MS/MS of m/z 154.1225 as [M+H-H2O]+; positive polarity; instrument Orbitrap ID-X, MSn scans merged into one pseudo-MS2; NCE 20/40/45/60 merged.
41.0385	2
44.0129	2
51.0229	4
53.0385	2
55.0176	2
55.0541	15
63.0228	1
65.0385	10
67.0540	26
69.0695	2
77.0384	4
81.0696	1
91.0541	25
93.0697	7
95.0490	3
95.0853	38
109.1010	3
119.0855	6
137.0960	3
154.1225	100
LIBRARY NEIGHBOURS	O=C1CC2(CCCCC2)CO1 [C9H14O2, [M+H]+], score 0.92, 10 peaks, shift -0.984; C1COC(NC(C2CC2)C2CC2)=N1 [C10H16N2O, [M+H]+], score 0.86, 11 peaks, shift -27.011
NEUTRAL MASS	171.1259
FORMULA	C9H17NO2
FRAGMENTS	95.0853 C7H11+; 91.0541 C7H7+; 67.0540 C5H7+
SMILES	NC1CCCCC1CCC(=O)O
